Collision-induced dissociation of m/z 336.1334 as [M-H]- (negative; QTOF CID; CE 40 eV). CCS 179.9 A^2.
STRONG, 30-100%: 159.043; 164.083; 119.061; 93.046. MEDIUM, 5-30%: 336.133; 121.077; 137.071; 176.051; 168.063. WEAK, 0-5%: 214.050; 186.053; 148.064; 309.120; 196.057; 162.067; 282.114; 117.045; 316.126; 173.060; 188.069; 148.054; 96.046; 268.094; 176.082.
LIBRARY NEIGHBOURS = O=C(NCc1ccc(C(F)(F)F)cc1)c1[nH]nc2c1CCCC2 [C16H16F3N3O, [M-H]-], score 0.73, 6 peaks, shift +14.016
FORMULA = C17H18F3N3O
PRECURSOR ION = C17H17F3N3O-
SMILES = Cc1cc(C(F)(F)F)ccc1CNC(=O)C1CCCc2[nH]ncc21
